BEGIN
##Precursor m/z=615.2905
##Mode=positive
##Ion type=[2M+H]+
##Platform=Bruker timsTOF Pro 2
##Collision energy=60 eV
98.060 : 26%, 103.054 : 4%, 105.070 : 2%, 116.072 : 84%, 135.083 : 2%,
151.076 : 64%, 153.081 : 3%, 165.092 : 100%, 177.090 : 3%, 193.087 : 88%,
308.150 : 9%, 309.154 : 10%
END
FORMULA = C16H21NO5
FRAGMENTS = 193.087 C11H13O3+, 165.092 C10H13O2+, 116.072 C5H10NO2+
SMILES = O=C(O)C1CCN(C(=O)CCc2cc(OC)cc(OC)c2)C1
NAME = 1-[3-(3,5-dimethoxyphenyl)propanoyl]pyrrolidine-3-carboxylic acid
